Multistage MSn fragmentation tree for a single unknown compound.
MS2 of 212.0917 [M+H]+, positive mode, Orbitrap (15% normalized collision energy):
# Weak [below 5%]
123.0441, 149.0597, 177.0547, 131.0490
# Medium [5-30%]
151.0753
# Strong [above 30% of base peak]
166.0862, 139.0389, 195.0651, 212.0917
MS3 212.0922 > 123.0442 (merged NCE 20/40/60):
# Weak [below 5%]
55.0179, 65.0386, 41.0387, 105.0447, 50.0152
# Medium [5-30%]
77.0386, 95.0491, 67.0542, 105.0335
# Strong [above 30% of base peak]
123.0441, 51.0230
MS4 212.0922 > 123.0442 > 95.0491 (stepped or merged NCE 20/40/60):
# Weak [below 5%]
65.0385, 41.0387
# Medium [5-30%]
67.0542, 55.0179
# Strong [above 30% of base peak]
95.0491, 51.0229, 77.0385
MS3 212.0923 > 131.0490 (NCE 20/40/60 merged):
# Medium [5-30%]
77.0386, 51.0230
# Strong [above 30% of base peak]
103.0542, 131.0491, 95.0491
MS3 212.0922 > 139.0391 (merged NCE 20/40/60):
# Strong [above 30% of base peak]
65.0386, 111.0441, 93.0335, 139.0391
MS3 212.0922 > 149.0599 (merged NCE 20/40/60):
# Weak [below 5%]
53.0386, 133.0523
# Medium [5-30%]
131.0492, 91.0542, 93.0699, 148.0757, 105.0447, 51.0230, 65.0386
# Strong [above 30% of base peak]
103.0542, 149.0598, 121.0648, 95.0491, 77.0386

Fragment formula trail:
C10H14NO4+ -(C3H7NO2)-> C7H7O2+ -(CO)-> C6H7O+
C10H14NO4+ -(CH7NO3)-> C9H7O+
C10H14NO4+ -(CH5NO2)-> C9H9O2+
Question: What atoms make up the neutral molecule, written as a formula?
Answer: C10H13NO4
Question: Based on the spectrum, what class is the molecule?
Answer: Phenylpropanoids and polyketides > Phenylpropanoic acids
Question: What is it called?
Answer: methyldopa
Question: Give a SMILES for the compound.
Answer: CC(N)(Cc1ccc(O)c(O)c1)C(=O)O
